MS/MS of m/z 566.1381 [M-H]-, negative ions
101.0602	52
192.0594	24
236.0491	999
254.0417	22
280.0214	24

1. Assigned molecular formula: C23H29N5O8S2
2. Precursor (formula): C23H28N5O8S2-
3. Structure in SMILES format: CCC=C(C(=O)NC1C(=O)N2C(C(=O)OCOC(=O)C(C)(C)C)=C(COC(N)=O)CSC12)c1csc(N)n1
4. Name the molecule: Cefcapene pivoxil
5. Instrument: Orbitrap ID-X
6. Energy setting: NCE 20%
